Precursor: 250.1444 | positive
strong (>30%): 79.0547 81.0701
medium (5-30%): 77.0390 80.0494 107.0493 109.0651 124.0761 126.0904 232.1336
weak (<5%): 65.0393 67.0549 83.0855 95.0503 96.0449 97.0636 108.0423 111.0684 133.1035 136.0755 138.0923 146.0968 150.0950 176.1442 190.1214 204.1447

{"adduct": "[M+H]+", "candidate_formulas": "C7H19N7OS (-0.2 ppm), C14H19NO3 (+2.5 ppm), C12H21F2NS (+3.4 ppm), C7H16FN7O2 (+8.7 ppm); 8 CHNOPSFCl formulas within 10 ppm", "formula": "C14H19NO3", "fragments": "109.0651 C7H9O+, 107.0493 C7H7O+, 81.0701 C6H9+, 79.0547 C6H7+, 77.0390 C6H5+", "smiles": "C=C1CC(C)(C(=O)NC2CC2C2CC2C(=O)O)C1", "instrument": "Bruker timsTOF Pro 2", "collision_energy": "stepped 20/40/60 eV"}
